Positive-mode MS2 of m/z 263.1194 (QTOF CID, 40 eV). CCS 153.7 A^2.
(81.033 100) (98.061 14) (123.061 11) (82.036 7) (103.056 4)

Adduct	[M+H]+
Neutral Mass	262.1118
Formula	C14H15FN2O2
Fragments	123.061 C8H8F+; 98.061 C5H8NO+; 81.033 C5H5O+
Groups	urea; benzene ring; furan; aryl fluoride
Smiles	O=C(NCCc1ccccc1F)NCc1ccco1
